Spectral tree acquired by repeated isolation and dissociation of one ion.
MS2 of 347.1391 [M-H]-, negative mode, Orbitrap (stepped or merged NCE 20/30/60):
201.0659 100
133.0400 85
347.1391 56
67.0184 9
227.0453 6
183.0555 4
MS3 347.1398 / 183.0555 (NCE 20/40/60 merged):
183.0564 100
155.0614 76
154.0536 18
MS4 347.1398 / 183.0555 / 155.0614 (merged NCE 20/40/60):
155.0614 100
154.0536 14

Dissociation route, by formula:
C21H19N2O3-, minus C10H12O2 gives C11H7N2O-, minus CO gives C10H7N2-
Q: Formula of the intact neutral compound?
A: C21H20N2O3
Q: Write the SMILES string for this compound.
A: c1ccc(C(CC)C(=O)Nc2ccccc2NC(=O)c2ccco2)cc1
Q: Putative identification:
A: N-{2-[(2-phenylbutanoyl)amino]phenyl}-2-furamide
